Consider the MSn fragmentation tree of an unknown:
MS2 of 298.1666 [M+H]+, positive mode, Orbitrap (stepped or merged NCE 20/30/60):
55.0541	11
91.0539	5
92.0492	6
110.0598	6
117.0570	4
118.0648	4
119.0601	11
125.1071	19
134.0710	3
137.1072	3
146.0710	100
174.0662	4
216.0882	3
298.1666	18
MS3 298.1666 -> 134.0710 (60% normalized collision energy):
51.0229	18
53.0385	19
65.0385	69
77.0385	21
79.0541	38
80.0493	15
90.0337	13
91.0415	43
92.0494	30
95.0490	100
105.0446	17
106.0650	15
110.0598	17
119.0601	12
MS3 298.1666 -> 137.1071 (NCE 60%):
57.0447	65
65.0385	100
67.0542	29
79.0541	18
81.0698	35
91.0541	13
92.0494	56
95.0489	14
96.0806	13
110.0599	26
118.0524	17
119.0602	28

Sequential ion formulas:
C16H20N5O+ -(C9H12N2O)-> C7H8N3+
C16H20N5O+ -(C8H7N3O)-> C8H13N2+
Molecular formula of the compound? C16H19N5O
Translate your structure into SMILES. Cc1cnc2c(cnn2Cc2nc(C3CCCCC3)no2)c1
